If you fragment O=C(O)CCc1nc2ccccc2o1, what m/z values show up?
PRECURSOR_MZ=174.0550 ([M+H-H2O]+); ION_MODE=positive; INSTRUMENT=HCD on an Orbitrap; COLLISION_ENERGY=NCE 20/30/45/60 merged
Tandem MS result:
174.0551; 100 <C10H8NO2+>
146.0599; 66 <C9H8NO+>
132.0443; 51 <C8H6NO+>
111.0438; 6
104.0491; 18 <C7H6N+>
95.0488; 12
65.0383; 36
55.0177; 5 <C3H3O+>
